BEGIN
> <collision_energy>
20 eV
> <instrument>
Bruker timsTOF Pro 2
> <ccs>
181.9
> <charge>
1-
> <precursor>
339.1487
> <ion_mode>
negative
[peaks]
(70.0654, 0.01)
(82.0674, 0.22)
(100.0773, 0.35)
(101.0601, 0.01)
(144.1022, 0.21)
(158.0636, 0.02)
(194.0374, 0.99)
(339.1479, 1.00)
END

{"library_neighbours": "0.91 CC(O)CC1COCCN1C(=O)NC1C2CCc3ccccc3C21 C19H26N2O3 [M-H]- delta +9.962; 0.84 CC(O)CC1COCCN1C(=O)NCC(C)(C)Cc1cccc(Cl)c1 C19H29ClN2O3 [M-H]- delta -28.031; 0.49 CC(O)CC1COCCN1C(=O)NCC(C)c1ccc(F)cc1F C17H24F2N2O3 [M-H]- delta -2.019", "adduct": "[M-H]-", "neutral_mass": "340.1554", "formula": "C17H25ClN2O3", "fragments": "194.0374 C10H9ClNO-, 144.1022 C7H14NO2-, 100.0773 C5H10NO-, 82.0674 C5H8N-", "smiles": "CCC(NC(=O)N1CCOCC1CC(C)O)c1cccc(Cl)c1"}
